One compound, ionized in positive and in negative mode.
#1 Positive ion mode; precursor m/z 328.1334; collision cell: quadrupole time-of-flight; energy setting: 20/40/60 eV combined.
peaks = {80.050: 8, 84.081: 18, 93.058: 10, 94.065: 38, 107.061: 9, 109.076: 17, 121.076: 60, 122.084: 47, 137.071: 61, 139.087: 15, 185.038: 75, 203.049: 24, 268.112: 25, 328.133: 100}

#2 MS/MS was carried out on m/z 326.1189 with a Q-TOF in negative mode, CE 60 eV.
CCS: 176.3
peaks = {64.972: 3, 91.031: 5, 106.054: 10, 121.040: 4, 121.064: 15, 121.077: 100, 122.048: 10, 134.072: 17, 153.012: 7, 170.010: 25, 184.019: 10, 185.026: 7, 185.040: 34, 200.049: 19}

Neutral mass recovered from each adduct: 327.1261 from 328.1334 as [M+H]+, 327.1262 from 326.1189 as [M-H]-.
Formula: C14H21N3O4S
Fragments: from the [M+H]+ precursor, 268.112 C12H18N3O2S+, 185.038 C7H9N2O2S+, 122.084 C7H10N2+, 121.076 C7H9N2+, 94.065 C6H8N+
Smiles: CN(C)c1ccc(S(=O)(=O)N2CCCCC2CC(=O)O)cn1
